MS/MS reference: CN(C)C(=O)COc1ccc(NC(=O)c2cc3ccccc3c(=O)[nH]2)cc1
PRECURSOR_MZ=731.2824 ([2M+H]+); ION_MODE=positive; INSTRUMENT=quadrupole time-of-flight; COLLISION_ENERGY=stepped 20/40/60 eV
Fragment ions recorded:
366.146,100;172.040,30;144.045,9;348.134,5
CCS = 261.4
